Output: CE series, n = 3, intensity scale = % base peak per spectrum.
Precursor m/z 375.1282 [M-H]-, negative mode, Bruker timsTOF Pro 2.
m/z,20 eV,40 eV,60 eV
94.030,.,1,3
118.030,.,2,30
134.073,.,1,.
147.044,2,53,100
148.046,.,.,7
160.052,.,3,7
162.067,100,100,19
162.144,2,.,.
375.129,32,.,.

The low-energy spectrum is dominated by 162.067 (C8H8N3O-), the high-energy spectrum by 147.044 (C9H7O2-).
FORMULA: C18H18F2N4O3
SMILES: Cn1nc(-c2ccco2)cc1NC(=O)NCc1cccc(OCC(F)F)c1
NAME: 1-{[3-(2,2-difluoroethoxy)phenyl]methyl}-3-[3-(furan-2-yl)-1-methyl-1H-pyrazol-5-yl]urea
